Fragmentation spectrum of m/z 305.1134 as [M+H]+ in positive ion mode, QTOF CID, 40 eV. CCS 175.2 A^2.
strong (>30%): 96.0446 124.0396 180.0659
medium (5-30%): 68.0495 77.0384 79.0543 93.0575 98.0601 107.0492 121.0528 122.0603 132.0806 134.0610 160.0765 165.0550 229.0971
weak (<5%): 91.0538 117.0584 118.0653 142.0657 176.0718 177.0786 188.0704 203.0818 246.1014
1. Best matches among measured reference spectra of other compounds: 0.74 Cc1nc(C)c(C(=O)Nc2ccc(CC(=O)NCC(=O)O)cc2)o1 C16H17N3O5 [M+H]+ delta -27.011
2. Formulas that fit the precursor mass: C15H16N2O5 (+0.7 ppm), C10H19F3N2O3S (-2.4 ppm), C13H21FN2OS2 (-6.0 ppm), C13H13FN6O2 (-7.5 ppm), C11H22ClFO6 (-9.1 ppm); 50 CHNOPSFCl formulas within 10 ppm
3. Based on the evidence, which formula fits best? C15H16N2O5
4. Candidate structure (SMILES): Cc1nc(C)c(C(=O)Nc2ccc(OCC(=O)O)cc2C)o1
5. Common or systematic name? 2-[4-(2,4-dimethyl-1,3-oxazole-5-amido)-3-methylphenoxy]acetic acid
